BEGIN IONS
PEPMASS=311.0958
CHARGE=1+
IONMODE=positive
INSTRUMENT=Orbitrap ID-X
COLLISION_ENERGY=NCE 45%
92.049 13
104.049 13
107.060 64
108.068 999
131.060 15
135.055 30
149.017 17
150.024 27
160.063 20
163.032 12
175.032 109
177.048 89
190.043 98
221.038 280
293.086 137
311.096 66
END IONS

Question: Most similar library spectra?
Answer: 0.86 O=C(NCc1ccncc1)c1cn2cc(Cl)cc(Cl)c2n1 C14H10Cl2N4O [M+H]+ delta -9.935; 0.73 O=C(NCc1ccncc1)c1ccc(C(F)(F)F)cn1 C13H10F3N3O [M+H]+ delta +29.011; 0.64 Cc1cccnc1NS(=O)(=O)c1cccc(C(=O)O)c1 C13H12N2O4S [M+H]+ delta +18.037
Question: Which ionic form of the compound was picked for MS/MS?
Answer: [M+H]+
Question: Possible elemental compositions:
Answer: C15H16ClFN2O2 (+0.3 ppm), C16H14N4OS (-1.0 ppm), C11H14F4N4S (+3.2 ppm); 29 CHNOPSFCl formulas within 5 ppm
Question: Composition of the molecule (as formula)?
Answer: C16H14N4OS
Question: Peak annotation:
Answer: 293.086 C16H13N4S+; 190.043 C9H8N3S+; 177.048 C9H9N2S+; 175.032 C9H7N2S+; 108.068 C6H8N2+
Question: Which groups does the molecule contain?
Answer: amide, aniline nitrogen, benzene ring, pyridine, thiazole
Question: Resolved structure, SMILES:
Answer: O=C(NCc1ccncc1)c1csc(Nc2ccccc2)n1
